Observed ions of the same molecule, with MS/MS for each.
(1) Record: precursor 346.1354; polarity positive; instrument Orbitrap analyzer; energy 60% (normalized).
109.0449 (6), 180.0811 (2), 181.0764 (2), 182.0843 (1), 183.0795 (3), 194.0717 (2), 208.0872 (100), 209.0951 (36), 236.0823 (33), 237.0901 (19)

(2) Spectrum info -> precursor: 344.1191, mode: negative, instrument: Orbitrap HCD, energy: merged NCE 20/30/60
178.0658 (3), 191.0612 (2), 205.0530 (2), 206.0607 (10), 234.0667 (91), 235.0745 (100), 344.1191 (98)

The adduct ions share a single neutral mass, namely 345.1281 from 346.1354 as [M+H]+, 345.1264 from 344.1191 as [M-H]-.
State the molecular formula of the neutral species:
C21H16FN3O
Which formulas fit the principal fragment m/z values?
from the [M+H]+ precursor, 237.0901 C14H11N3O+, 236.0823 C14H10N3O+, 208.0872 C13H10N3+, 109.0449 C7H6F+
Identity:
LolCDE-IN-1
Can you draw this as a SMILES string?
Fc1ccc(COc2cccc(-c3[nH]ncc3-c3ccncc3)c2)cc1
